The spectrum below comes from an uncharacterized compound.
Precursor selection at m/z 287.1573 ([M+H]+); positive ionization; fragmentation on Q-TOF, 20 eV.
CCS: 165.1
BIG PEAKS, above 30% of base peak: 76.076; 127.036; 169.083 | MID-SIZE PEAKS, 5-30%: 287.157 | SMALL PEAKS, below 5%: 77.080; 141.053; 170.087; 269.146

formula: C14H20F2N2O2
smiles: CC(O)CNC(=O)NC(c1ccc(F)cc1F)C(C)C
name: 1-[1-(2,4-difluorophenyl)-2-methylpropyl]-3-[(2R)-2-hydroxypropyl]urea
